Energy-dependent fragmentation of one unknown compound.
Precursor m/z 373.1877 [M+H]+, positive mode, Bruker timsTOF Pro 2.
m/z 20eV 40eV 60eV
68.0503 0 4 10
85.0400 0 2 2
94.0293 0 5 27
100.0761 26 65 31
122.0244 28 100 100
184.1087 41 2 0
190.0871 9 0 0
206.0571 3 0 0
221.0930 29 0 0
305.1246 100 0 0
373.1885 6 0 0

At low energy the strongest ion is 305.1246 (C14H17N4O4+), but at high energy 122.0244 (C6H4NO2+) outgrows it.
Exercise: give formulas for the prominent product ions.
305.1246 C14H17N4O4+; 221.0930 C11H13N2O3+; 184.1087 C8H14N3O2+; 122.0244 C6H4NO2+; 100.0761 C5H10NO+; 94.0293 C5H4NO+
Empirical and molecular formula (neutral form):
C19H24N4O4
Connectivity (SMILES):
COC1CC(c2nnc(C)o2)N(C(=O)c2ccc(OC3CCCC3)nc2)C1
